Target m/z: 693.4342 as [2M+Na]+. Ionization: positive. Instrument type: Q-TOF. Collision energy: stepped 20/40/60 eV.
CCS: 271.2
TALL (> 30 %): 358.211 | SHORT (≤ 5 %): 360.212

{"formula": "C18H29N3O3", "fragments": "358.211 C18H29N3NaO3+"}
